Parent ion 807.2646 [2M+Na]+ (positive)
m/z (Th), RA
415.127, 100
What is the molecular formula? C22H20N2O5
Determine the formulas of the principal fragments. 415.127 C22H20N2NaO5+
Rings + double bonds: 14
MS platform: Bruker timsTOF Pro 2
Which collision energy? 40 eV
CCS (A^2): 281.4
